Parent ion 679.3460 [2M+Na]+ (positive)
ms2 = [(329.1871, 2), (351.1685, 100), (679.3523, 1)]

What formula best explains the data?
C19H24N2O3
Which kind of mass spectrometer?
Bruker timsTOF Pro 2
Energy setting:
20 eV
Collision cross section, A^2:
256.7
